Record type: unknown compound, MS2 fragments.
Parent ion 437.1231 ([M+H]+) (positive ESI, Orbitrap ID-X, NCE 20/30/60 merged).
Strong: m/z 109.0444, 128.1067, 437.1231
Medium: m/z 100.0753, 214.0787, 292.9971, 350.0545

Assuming [M+H]+, what neutral mass results? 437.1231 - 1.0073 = 436.1158 Da.
Allowing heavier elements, C21H26BrFN2O2 fits at -0.8 ppm (RDBE 9).
Candidate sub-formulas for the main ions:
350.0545 C17H18BrFNO+, loss of morpholine (C4H9NO)
292.9971 C14H11BrFO+, loss of C7H16N2O
214.0787 C14H11FO+, loss of C7H16BrN2O
128.1067 C7H14NO+, loss of C14H13BrFNO
109.0444 C7H6F+, loss of C14H21BrN2O2; fluorobenzyl
100.0753 C5H10NO+, loss of C16H17BrFNO; methylene-morpholinium
Suggested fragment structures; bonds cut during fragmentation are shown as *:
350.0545 *CCCNCc1cc(Br)ccc1OCc1ccccc1F
292.9971 *Cc1cc(Br)ccc1OCc1ccccc1F
214.0787 *Cc1cc(*)ccc1OCc1ccccc1F
128.1067 *CCCN1CCOCC1
Output: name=N-{5-bromo-2-[(2-fluorobenzyl)oxy]benzyl}-N-[3-(4-morpholinyl)propyl]amine; formula=C21H26BrFN2O2; smiles=C(Oc1ccc(Br)cc1CNCCCN1CCOCC1)c1ccccc1F
